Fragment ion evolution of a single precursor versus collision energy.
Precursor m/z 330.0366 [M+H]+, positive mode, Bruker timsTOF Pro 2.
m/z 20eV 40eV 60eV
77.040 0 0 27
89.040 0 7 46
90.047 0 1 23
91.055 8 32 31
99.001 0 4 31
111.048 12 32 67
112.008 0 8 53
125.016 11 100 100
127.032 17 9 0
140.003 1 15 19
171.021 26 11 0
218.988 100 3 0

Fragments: 218.988 C8H8ClO3S+
Formula: C14H13ClFNO3S
Smiles: COc1cc(C)c(Cl)cc1S(=O)(=O)Nc1ccccc1F
